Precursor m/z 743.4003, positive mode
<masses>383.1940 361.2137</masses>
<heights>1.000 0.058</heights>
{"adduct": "[2M+Na]+", "formula": "C20H28N2O4", "fragments": "383.1940 C20H28N2NaO4+", "instrument": "Bruker timsTOF Pro 2", "collision_energy": "20 eV", "ccs": "282.1"}
